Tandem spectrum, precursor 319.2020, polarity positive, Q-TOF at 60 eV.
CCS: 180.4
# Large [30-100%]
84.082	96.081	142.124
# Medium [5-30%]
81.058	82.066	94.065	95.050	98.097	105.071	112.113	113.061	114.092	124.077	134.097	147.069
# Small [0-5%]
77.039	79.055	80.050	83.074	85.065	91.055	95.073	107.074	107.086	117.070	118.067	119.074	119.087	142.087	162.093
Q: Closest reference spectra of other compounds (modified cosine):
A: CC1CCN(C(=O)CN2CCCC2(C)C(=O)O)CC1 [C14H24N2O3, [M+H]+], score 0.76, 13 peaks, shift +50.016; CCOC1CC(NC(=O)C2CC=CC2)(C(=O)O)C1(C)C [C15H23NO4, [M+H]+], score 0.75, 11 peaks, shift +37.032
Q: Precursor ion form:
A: [M+H]+
Q: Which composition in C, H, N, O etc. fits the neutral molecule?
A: C18H26N2O3
Q: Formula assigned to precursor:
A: C18H27N2O3+
Q: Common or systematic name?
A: ethyl 1-{[(3,5-dimethylphenyl)carbamoyl]methyl}-2-methylpyrrolidine-2-carboxylate
Q: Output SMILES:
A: CCOC(=O)C1(C)CCCN1CC(=O)Nc1cc(C)cc(C)c1
